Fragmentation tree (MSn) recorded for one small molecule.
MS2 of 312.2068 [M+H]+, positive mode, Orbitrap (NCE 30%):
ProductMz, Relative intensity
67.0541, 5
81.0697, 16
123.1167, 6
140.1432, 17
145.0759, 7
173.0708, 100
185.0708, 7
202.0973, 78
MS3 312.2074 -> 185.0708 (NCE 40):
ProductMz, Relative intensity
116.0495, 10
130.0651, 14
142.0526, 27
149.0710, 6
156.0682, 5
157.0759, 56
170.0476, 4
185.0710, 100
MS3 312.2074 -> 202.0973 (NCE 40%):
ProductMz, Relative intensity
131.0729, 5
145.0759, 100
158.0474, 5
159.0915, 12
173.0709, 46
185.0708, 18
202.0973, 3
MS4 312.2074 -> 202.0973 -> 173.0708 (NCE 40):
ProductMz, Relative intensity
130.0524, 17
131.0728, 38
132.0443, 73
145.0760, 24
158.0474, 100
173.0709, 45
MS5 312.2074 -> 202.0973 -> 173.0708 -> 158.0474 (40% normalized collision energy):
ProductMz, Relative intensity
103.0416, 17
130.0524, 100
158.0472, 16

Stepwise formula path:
C19H26N3O+ -(C8H17N)-> C11H9N2O+
C19H26N3O+ -(C8H14)-> C11H12N3O+ -(CH3N)-> C10H9N2O+ -(CH3)-> C9H6N2O+
{"formula": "C19H25N3O", "smiles": "Cn1ccc2ccc(NC(=O)N3CC4CCCCCCC43)cc21"}
